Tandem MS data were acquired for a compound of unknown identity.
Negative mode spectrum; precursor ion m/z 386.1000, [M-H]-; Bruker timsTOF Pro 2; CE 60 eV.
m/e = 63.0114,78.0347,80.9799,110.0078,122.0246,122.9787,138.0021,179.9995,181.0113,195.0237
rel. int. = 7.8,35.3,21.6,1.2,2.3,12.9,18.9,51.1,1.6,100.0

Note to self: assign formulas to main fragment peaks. 195.0237 C8H7N2O2S-, 179.9995 C7H4N2O2S-, 78.0347 C5H4N-, 63.0114 C4HN-. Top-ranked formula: C16H19F2N3O4S. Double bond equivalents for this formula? 8. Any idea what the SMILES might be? Cn1c(=O)c2cc(C(=O)NCC3(O)CCC(F)(F)CC3)sc2n(C)c1=O.
